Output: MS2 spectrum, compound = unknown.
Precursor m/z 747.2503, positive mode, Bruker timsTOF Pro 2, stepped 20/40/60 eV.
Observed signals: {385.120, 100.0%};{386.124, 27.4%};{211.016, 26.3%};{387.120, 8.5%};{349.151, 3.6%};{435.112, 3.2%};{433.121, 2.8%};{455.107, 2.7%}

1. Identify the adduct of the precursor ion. [2M+Na]+
2. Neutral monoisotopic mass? 362.1300
3. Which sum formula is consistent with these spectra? C18H22N2O4S
4. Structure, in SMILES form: Cc1cc(CS(=O)(=O)N2CC3(CCOCC3)C2c2ccccc2)no1
